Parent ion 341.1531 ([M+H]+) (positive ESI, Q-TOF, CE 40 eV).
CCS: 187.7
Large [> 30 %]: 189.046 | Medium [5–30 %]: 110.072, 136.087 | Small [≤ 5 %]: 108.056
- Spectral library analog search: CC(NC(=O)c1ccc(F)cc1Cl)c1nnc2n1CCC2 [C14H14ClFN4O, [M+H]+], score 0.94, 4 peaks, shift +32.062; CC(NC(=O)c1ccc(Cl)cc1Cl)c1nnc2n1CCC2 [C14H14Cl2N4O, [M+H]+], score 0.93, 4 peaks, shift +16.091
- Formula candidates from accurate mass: C15H26ClFO5 (+1.6 ppm), C11H25ClN6O2S (+2.9 ppm), C17H17FN6O (+3.0 ppm), C21H21FO3 (-4.8 ppm), C14H23F3N2O2S (+7.6 ppm); 57 CHNOPSFCl formulas within 10 ppm
- Which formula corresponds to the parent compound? C17H17FN6O
- Formula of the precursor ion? C17H18FN6O+
- Major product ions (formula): 189.046 C10H6FN2O+, 136.087 C7H10N3+
- Annotation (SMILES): c1cccc(-n2cc(C(=O)NC(C)c3nnc4n3CCC4)cn2)c1F
